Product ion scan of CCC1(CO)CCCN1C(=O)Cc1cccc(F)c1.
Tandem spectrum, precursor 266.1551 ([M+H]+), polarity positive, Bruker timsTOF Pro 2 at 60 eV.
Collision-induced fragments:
67.056:2[C5H7+] 82.066:4[C5H8N+] 83.030:25 83.073:2[C5H9N+] 84.082:5[C5H10N+] 93.071:2 95.087:3[C7H11+] 109.046:100[C7H6F+] 112.113:7[C7H14N+]
CCS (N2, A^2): 159.8
